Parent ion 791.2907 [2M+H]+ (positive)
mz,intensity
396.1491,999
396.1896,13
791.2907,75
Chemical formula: C19H25NO6S
MS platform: Bruker timsTOF Pro 2
Which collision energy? 20 eV
Collision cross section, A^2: 270.9
